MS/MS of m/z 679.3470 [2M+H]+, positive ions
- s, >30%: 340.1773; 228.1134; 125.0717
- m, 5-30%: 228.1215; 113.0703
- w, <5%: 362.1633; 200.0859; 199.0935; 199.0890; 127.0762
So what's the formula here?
C18H21N5O2
What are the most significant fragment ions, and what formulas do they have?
340.1773 C18H22N5O2+; 228.1134 C13H14N3O+; 125.0717 C6H9N2O+; 113.0703 C5H9N2O+
Please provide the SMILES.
Cc1cc(C)n(-c2ccc(C(=O)NCc3cnn(CCO)c3)cc2)n1
Compound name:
4-(3,5-dimethyl-1H-pyrazol-1-yl)-N-{[1-(2-hydroxyethyl)-1H-pyrazol-4-yl]methyl}benzamide
Instrument:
Bruker timsTOF Pro 2
CE:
40 eV
CCS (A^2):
246.7
